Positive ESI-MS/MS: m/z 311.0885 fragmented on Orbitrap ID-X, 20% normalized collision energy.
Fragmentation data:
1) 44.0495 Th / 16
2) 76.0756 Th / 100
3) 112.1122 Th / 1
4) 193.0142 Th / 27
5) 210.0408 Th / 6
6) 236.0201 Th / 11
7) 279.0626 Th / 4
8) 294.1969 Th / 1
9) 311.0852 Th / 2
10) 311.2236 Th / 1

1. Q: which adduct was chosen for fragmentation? [M+H]+
2. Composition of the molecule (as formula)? C14H18N2O2S2
3. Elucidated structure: C(COC)NC(=O)NCCc1ccc(-c2cccs2)s1
